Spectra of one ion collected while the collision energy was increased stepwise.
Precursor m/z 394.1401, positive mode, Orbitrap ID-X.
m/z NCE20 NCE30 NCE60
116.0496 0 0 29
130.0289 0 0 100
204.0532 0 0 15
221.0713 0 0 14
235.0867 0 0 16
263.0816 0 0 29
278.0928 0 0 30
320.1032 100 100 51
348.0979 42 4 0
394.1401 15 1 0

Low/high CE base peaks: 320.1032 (C18H14N3O3+) / 130.0289 (C8H4NO+).
1. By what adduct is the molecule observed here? [M+H]+
2. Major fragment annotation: 348.0979 C19H14N3O4+; 320.1032 C18H14N3O3+; 278.0928 C16H12N3O2+; 263.0816 C16H11N2O2+; 235.0867 C15H11N2O+; 221.0713 C14H9N2O+; 204.0532 C10H8N2O3+; 130.0289 C8H4NO+
3. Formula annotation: C21H19N3O5
4. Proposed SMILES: CCOC(=O)Cn1nc(-c2ccc3c(c2)N(C)C(=O)CO3)c2ccccc2c1=O
5. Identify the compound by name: ethyl (4-(4-methyl-3-oxo-3,4-dihydro-2H-1,4-benzoxazin-6-yl)-1-oxo-2(1H)-phthalazinyl)acetate
